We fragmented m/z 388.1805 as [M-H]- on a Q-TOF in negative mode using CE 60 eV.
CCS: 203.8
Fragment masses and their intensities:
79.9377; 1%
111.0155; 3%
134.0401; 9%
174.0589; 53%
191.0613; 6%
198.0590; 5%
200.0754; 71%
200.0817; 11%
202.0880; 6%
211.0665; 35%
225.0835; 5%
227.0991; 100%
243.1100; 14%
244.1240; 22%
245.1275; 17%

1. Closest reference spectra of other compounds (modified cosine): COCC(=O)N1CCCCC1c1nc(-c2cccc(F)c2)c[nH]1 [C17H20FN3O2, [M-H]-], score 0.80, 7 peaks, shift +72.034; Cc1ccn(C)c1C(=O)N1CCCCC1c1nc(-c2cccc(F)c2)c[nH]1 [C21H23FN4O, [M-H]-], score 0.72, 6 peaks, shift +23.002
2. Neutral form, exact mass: 389.1903
3. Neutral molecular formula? C24H24FN3O
4. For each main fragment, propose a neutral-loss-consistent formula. 244.1240 C14H15FN3-, 227.0991 C14H12FN2-, 225.0835 C14H10FN2-, 211.0665 C13H8FN2-, 200.0754 C12H9FN2-, 198.0590 C12H7FN2-, 174.0589 C10H7FN2-
5. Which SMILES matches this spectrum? C1C(C(=O)N2CCCCC2c2nc(-c3cccc(F)c3)c[nH]2)C1c1ccccc1
